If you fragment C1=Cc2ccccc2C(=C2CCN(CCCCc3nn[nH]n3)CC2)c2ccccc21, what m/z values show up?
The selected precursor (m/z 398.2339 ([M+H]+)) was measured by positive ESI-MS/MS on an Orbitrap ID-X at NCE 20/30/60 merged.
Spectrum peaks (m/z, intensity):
large: 398.2346 [C25H28N5+] 370.2280 328.2062 [C24H26N+] 97.0757 84.0805 [C5H10N+] 55.0289
medium: 286.1597 [C21H20N+] 274.1594 [C20H20N+] 229.1018 [C18H13+] 215.0862 [C17H11+] 191.0857 [C15H11+] 140.1180 99.0914 96.0805 [C6H10N+] 82.0648 [C5H8N+] 70.0648 [C4H8N+]
